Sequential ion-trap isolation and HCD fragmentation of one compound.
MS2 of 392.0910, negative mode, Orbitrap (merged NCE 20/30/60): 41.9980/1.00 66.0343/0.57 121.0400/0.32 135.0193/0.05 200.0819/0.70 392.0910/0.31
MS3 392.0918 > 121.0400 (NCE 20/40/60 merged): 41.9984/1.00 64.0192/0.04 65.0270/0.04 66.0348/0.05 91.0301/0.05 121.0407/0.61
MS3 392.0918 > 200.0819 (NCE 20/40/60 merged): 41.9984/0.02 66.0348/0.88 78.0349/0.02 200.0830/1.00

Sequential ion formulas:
C20H15ClN5O2- -(C14H10ClN3O)-> C6H5N2O-
C20H15ClN5O2- -(C9H5ClN2O)-> C11H10N3O-
1. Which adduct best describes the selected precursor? [M-H]-
2. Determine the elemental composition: C20H16ClN5O2
3. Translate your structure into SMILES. O=C(NCc1cccnc1)c1cccn1Cc1noc(-c2ccc(Cl)cc2)n1
4. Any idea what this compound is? 1-{[5-(4-CHLOROPHENYL)-1,2,4-OXADIAZOL-3-YL]METHYL}-N-[(PYRIDIN-3-YL)METHYL]-1H-PYRROLE-2-CARBOXAMIDE
